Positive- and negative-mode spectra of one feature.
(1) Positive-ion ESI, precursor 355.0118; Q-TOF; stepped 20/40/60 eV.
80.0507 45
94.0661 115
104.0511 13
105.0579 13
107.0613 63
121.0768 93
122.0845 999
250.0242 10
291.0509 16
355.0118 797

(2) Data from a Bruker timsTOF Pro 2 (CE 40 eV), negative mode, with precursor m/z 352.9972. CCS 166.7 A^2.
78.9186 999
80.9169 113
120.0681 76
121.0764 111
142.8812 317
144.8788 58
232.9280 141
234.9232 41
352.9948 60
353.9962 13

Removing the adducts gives 354.0045 from 355.0118 as [M+H]+; 354.0045 from 352.9972 as [M-H]-.
{"formula": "C14H15BrN2O2S", "fragments": "from the [M+H]+ precursor, 122.0845 C7H10N2+, 121.0768 C7H9N2+, 107.0613 C6H7N2+, 94.0661 C6H8N+", "smiles": "Cc1ccc(S(=O)(=O)Nc2c(C)ccnc2C)c(Br)c1", "name": "2-bromo-N-(2,4-dimethylpyridin-3-yl)-4-methylbenzene-1-sulfonamide"}
